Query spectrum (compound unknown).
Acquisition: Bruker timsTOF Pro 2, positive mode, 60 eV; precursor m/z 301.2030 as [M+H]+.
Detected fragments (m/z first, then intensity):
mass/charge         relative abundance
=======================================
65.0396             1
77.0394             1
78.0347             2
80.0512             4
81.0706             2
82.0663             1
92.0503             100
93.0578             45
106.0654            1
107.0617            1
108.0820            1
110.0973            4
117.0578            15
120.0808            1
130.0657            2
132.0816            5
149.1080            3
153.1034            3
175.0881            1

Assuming [M+H]+, subtracting the adduct gives 301.2030 - 1.0073 = 300.1957 Da for the neutral.
Candidates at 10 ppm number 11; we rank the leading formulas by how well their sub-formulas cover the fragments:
C17H24N4O +2.4 ppm, 98%
C14H25FN4O2 -1.4 ppm, 96%
C10H21FN10 +7.5 ppm, 95%
Best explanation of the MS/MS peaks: C17H24N4O (+2.4 ppm, RDBE 8).
So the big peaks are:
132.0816 C9H10N+, loss of C8H15N3O
117.0578 C8H7N+, loss of C9H18N3O
93.0578 C6H7N+, loss of C11H18N3O
92.0503 C6H6N+, loss of C11H19N3O
80.0512 C5H6N+, loss of C12H19N3O
Annotated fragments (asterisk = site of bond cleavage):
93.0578 *Cc1ccccn1
92.0503 *Cc1ccccn1
80.0512 *c1ccccn1
Structure: O=C(NC1CC12CCNCC2)N(Cc1ccccn1)C1CC1 (C17H24N4O).
